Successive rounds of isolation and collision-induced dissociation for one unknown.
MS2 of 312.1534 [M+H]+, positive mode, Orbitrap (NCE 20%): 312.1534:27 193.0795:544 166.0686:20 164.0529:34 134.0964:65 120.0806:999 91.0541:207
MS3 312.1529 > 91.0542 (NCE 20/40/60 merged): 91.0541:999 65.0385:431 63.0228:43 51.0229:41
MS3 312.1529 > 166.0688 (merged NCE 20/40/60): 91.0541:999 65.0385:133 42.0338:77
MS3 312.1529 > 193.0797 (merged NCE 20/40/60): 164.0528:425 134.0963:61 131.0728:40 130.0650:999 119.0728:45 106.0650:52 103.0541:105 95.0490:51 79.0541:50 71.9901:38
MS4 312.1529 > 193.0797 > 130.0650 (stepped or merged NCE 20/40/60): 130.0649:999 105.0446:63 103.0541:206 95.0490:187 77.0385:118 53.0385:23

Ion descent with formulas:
C18H22N3S+ -(C11H15N3S)-> C7H7+
C18H22N3S+ -(C9H10N2)-> C9H12NS+
C18H22N3S+ -(C8H9N)-> C10H13N2S+ -(CH5NS)-> C9H8N+
Empirical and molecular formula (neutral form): C18H21N3S
Connectivity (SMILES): CCc1ccccc1N1CN(Cc2ccccc2)CNC1=S
